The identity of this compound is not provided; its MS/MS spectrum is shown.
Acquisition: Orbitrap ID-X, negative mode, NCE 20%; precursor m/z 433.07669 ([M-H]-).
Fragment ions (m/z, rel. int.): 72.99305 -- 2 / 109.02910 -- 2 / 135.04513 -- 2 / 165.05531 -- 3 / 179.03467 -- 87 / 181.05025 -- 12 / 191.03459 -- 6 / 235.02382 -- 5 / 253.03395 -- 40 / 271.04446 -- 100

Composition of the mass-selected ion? C20H17O11-
Characteristic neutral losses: C9H6O3 (a caffeoyl unit) to 271.04446
Based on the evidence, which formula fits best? C20H18O11
What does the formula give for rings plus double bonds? 12
Groups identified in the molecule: carboxylic acid; ester; phenol; alcohol; benzene ring
Propose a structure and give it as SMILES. O=C(C=Cc1ccc(O)c(O)c1)OC(C(=O)O)C(O)(Cc1ccc(O)c(O)c1)C(=O)O
Chemical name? Fukinolic acid
Detected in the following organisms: Actaea racemosa, Petasites japonicus, Actaea simplex, Actaea japonica, among others
